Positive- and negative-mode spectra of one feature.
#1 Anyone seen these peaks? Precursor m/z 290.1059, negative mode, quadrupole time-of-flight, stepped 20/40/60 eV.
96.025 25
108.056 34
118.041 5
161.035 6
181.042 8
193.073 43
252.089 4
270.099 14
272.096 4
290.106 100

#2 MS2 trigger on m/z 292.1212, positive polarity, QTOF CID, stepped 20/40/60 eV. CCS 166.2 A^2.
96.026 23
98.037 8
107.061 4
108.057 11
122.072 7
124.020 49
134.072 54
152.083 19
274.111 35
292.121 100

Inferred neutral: 291.1132 from 290.1059 as [M-H]-, 291.1139 from 292.1212 as [M+H]+
1. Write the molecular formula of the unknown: C13H14FN5O2
2. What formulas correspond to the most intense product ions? from the [M+H]+ precursor, 274.111 C13H13FN5O+; 124.020 C6H3FNO+; 96.026 C5H3FN+
3. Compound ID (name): 3-fluoro-N-{[(2R,5S)-5-(1H-1,2,4-triazol-5-yl)oxolan-2-yl]methyl}pyridine-4-carboxamide
4. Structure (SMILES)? O=C(NCC1CCC(c2ncn[nH]2)O1)c1ccncc1F
